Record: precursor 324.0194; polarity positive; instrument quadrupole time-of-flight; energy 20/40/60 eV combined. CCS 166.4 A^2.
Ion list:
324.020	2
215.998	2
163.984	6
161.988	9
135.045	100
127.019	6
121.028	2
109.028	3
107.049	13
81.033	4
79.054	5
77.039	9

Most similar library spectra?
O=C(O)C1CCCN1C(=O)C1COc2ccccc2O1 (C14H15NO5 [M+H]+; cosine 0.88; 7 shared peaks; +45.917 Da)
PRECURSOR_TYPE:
[M+H]+
What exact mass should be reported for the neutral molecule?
323.0116
Formulas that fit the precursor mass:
C15H11Cl2NO3 (+1.6 ppm), C14H11ClNO4P (+2.2 ppm), C7H7F5N3O4P (+8.3 ppm); 87 CHNOPSFCl formulas within 10 ppm
Formula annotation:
C15H11Cl2NO3
Label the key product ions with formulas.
135.045 C8H7O2+; 107.049 C7H7O+; 77.039 C6H5+
Report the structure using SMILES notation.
O=C(Nc1cccc(Cl)c1Cl)C1COc2ccccc2O1
